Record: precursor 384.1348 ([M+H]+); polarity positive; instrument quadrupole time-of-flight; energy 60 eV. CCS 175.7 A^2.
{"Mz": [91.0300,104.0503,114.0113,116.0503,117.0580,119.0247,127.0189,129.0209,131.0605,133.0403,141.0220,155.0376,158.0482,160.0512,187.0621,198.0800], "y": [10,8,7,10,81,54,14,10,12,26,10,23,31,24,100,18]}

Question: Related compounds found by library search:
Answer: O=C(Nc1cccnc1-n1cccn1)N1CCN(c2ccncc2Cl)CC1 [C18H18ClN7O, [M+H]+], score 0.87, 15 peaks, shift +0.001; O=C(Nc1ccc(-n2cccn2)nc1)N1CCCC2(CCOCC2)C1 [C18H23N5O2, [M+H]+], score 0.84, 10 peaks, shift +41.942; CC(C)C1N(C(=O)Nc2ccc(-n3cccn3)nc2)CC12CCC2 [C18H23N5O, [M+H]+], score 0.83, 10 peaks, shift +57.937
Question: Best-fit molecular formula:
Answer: C18H18ClN7O
Question: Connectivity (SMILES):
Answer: c1(-n2cccn2)ccc(NC(=O)N2CCN(c3ccncc3Cl)CC2)cn1
